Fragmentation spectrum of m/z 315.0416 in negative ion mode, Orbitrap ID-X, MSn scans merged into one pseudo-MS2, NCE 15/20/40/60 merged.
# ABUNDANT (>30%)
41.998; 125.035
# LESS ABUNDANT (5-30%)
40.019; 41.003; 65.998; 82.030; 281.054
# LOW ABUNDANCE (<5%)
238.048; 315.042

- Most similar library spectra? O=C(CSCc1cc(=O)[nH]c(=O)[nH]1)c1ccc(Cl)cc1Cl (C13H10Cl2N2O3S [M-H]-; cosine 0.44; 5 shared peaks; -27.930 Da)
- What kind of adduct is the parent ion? [M-H]-
- Neutral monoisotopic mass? 316.0493
- Possible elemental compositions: C12H13ClF4O3 (-0.2 ppm), C10H15ClF6S (+0.5 ppm), C13H11F3N2O2S (-1.4 ppm), C12H14Cl2N4O2 (-1.6 ppm), C7H11ClF2N6O4 (-3.0 ppm); 41 CHNOPSFCl formulas within 5 ppm
- So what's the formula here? C13H11F3N2O2S
- Major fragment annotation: 125.035 C5H5N2O2-; 41.998 CNO-
- Structure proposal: O=c1cc(CSCc2cccc(C(F)(F)F)c2)[nH]c(=O)[nH]1
